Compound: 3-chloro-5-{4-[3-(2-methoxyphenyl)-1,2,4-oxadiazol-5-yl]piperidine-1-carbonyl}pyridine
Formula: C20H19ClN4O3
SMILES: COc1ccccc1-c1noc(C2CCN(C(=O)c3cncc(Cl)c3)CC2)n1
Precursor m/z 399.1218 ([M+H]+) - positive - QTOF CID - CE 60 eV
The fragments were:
strong (>30%): 111.9952 139.9900
medium (5-30%): 76.0188 142.0053
weak (<5%): 169.0164
CCS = 186.2
